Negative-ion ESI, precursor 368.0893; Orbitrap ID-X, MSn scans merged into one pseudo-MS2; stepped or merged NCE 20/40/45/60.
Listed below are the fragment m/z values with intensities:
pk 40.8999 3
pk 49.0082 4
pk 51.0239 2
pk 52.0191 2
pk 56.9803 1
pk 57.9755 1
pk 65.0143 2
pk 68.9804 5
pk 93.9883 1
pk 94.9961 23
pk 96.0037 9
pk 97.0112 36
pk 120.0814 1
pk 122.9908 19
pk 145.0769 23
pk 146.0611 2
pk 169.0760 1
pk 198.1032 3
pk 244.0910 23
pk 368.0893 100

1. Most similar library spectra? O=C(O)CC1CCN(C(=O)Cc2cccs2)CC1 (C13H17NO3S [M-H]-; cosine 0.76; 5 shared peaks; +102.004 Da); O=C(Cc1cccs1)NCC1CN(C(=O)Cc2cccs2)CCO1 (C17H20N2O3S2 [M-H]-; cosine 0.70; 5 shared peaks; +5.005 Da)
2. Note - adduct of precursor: [M-H]-
3. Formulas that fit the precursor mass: C11H20F4NO6P (+0.4 ppm), C19H19N3OS2 (-1.0 ppm), C8H19ClF3N7O2S (+1.1 ppm), C15H19ClF3NO4 (+3.0 ppm); 61 CHNOPSFCl formulas within 5 ppm
4. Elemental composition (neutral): C19H19N3OS2
5. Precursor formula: C19H18N3OS2-
6. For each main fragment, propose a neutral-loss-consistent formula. 244.0910 C13H14N3S-, 122.9908 C6H3OS-, 97.0112 C5H5S-, 96.0037 C5H4S-, 94.9961 C5H3S-
7. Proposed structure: Cc1cccc(-n2nc3c(c2NC(=O)Cc2cccs2)CSC3)c1C
